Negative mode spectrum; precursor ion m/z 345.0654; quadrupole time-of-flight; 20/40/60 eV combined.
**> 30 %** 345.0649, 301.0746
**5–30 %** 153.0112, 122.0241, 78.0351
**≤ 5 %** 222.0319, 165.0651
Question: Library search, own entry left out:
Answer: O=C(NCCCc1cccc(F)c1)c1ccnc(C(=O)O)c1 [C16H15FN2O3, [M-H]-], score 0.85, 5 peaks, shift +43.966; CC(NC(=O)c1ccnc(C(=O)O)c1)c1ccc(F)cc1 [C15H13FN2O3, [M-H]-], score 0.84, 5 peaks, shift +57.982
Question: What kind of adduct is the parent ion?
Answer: [M-H]-
Question: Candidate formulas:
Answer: C13H16FN2O6P (-0.9 ppm), C17H15ClN2O4 (+1.9 ppm), C11H15F4N2O4P (+6.1 ppm), C16H18ClF2O2P (+7.4 ppm), C20H11FN2O3 (-7.8 ppm); 112 CHNOPSFCl formulas within 10 ppm
Question: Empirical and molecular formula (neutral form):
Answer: C17H15ClN2O4
Question: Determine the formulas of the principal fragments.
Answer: 301.0746 C16H14ClN2O2-; 153.0112 C8H6ClO-; 122.0241 C6H4NO2-; 78.0351 C5H4N-
Question: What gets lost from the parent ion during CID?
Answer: CO2 (carbon dioxide) to 301.0746
Question: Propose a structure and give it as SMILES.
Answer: O=C(O)c1ccc(C(=O)N2CCOC(c3ccc(Cl)cc3)C2)cn1
